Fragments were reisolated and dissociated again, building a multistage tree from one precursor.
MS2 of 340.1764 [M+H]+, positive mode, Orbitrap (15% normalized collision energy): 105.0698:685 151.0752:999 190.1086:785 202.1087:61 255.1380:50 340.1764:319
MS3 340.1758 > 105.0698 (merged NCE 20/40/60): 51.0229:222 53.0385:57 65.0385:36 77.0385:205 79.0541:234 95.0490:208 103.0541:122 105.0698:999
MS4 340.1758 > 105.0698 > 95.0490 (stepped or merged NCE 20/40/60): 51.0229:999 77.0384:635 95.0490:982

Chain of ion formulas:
C18H22N5O2+ -(C10H13N5O2)-> C8H9+
formula: C18H21N5O2
smiles: CCOc1cccc(CNc2nn[nH]n2)c1OCc1ccc(C)cc1
name: N-{3-ethoxy-2-[(4-methylbenzyl)oxy]benzyl}-2H-tetrazol-5-amine
